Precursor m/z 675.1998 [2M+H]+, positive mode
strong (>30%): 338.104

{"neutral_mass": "337.0959", "formula": "C14H18F3NO3S", "instrument": "Bruker timsTOF Pro 2", "collision_energy": "20 eV", "ccs": "234.3"}
